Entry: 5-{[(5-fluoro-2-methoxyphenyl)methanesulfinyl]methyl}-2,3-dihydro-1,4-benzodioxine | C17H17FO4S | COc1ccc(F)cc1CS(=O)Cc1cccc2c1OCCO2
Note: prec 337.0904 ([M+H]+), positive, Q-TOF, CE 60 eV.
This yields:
Large (above 30% of base peak): 77.039 [C6H5+]	105.034 [C7H5O+]	109.045 [C7H6F+]	149.060 | Medium (5-30%): 83.030 [C5H4F+]	91.055 [C7H7+]	93.070 [C7H9+]	103.055	107.050	121.065	123.045	131.050 [C9H7O+] | Small (below 5%): 93.034 [C6H5O+]	95.050	134.037 [C8H6O2+]
